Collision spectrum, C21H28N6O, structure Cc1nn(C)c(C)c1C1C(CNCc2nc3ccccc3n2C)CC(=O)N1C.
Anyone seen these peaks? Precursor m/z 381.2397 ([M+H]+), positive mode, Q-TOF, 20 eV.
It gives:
M/Z = 381.2404 271.1565 174.1034 162.1031 145.0766 110.0606
Rel. Int. = 84 16 100 49 18 44
